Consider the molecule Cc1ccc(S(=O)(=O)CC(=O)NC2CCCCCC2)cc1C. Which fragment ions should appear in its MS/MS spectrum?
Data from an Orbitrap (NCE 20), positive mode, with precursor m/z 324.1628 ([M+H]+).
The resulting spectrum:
<peaks>
1) 55.0540 3 "C4H7+"
2) 97.1008 6 "C7H13+"
3) 169.0317 6 "C8H9O2S+"
4) 211.0425 4 "C10H11O3S+"
5) 228.0691 100 "C10H14NO3S+"
6) 324.1639 2 "C17H26NO3S+"
</peaks>
